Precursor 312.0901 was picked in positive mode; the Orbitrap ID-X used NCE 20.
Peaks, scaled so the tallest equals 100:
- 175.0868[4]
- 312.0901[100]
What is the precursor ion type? [M+H]+
What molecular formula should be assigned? C17H14ClN3O
Enter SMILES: Cc1nc2ccc(NC(=O)c3ccc(Cl)cc3)cc2nc1C
